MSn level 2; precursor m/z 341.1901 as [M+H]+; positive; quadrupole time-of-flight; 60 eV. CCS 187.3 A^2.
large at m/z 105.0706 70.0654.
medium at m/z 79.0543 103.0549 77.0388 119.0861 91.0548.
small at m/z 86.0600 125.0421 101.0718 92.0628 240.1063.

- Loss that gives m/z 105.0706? C9H20N2O3S
- Formula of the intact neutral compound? C17H28N2O3S
- Present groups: amide, tertiary amine, benzene ring
- Candidate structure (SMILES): Cc1ccc(C)c(S(=O)(=O)CCN(C)CC(=O)NC(C)(C)C)c1
